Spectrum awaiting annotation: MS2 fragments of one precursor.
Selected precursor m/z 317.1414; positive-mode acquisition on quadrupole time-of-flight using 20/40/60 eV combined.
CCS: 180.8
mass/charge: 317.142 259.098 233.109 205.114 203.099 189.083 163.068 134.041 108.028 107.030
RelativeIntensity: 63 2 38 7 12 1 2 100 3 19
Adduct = [M+H]+
Formula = C16H17FN4O2
Smiles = Cc1noc(C2CN(Cc3cc(C#N)ccc3F)CC(C)O2)n1
